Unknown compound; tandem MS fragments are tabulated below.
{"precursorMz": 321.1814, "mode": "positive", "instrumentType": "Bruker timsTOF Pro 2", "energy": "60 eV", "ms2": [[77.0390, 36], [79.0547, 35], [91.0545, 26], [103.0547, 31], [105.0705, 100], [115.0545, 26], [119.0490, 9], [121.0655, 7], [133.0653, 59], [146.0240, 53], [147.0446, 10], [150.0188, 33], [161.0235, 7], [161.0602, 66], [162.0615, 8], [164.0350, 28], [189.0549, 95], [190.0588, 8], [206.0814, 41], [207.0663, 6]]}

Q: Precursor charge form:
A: [M+H]+
Q: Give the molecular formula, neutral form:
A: C17H24N2O4
Q: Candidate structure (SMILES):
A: CC1CCOCCN1C(=O)c1coc2c1C(=O)NCC(C)(C)C2
